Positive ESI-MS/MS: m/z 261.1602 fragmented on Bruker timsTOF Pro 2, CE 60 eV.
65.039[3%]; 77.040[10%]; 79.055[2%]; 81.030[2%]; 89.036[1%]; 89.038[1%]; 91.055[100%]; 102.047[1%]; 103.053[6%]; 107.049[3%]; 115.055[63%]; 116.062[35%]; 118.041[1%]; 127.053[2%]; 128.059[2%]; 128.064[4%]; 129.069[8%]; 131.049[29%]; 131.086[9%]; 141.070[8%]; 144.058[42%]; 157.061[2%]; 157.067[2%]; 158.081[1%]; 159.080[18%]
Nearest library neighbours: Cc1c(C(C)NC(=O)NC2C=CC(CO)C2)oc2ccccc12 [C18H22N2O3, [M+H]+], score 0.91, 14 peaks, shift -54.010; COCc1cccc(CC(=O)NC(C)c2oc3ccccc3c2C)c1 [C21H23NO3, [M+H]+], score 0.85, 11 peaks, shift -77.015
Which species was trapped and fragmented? [M+H]+
What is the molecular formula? C15H20N2O2
Interpreted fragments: 144.058 C10H8O+; 115.055 C9H7+; 91.055 C7H7+
Which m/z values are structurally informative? 77.040 = phenyl
Tentative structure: Cc1c(C(C)NC(=O)CN(C)C)oc2ccccc12
Known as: 2-(dimethylamino)-N-[(1S)-1-(3-methyl-1-benzofuran-2-yl)ethyl]acetamide
